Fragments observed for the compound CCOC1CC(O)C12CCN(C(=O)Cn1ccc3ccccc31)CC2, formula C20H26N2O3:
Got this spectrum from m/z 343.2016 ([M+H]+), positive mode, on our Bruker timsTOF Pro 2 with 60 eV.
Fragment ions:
dominant [> 30 %]: [130.0658]
intermediate [5–30 %]: [77.0387,103.0546]
minor [≤ 5 %]: [117.0574,128.0499,132.0799]
CCS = 186.2
